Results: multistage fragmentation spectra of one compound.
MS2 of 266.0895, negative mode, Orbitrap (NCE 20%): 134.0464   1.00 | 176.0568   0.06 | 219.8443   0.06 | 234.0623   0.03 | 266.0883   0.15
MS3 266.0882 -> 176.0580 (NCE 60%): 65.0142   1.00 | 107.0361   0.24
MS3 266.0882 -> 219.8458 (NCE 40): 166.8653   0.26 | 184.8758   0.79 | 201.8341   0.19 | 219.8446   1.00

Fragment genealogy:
C10H12N5O4- -(C3H6O3)-> C7H6N5O-
- Ion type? [M-H]-
- Give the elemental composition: C10H13N5O4
- npclassifier: Carbohydrates / Nucleosides / Purine nucleos(t)ides
- Predicted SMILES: Nc1ncnc2c1ncn2C1OC(CO)C(O)C1O
- Where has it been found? Crocus sativus, Ophiocordyceps sinensis, among others
